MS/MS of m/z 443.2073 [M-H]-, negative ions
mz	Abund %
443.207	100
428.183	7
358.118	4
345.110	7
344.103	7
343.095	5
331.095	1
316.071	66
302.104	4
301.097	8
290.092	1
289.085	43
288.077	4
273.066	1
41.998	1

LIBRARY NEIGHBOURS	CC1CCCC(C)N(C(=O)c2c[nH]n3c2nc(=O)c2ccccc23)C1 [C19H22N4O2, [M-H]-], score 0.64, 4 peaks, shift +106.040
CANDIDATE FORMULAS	C11H26F6N10O2 (+0.3 ppm), C26H28N4O3 (-3.5 ppm), C19H33F4N2O3P (-4.3 ppm); 73 CHNOPSFCl formulas within 5 ppm
FORMULA	C26H28N4O3
PRECURSOR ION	C26H27N4O3-
FRAGMENTS	428.183 C25H24N4O3-, 345.110 C20H15N3O3-, 344.103 C20H14N3O3-, 316.071 C18H10N3O3-, 301.097 C19H13N2O2-
CLASS	Amino acids, peptides, and analogues
SMILES	c1(OC)ccc2[nH]cc(C=C3C(=O)Nc4ccc(NC(=O)CCN5CCCCC5)cc43)c2c1
INSTRUMENT	Orbitrap ID-X
COLLISION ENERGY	stepped or merged NCE 20/45/60
